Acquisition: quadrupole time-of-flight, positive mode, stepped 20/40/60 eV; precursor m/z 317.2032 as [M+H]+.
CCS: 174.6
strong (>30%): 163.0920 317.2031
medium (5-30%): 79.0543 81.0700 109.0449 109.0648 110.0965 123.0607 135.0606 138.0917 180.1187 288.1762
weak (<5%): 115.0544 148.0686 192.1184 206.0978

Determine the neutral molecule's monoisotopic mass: 316.1951. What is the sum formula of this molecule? C19H25FN2O. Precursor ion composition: C19H26FN2O+. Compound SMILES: c1cccc(C2CC(C)CN2C(=O)C2CC23CCNCC3)c1F.
